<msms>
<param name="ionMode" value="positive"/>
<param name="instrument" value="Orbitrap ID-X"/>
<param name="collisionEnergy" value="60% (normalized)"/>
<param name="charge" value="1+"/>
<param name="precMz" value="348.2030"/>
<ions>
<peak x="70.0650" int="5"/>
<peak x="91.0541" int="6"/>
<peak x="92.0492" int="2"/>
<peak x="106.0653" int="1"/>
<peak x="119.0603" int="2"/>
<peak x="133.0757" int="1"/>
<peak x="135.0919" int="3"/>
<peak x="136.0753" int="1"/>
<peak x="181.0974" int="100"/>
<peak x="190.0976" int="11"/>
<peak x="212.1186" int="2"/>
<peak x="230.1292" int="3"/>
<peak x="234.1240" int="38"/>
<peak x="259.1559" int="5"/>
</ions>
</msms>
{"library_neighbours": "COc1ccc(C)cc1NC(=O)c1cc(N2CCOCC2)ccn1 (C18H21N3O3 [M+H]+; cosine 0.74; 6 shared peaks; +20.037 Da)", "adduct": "[M+H]+", "candidate_formulas": "C17H25N5O3 (0.0 ppm), C13H29F3N3O2P (+2.2 ppm), C16H29NO7 (+3.8 ppm); 13 CHNOPSFCl formulas within 5 ppm", "formula": "C17H25N5O3", "groups": "amide, urea, pyridine, piperazine, morpholine", "smiles": "c1(N2CCOCC2)ccnc(C(=O)N2CCN(C(=O)NCC)CC2)c1"}
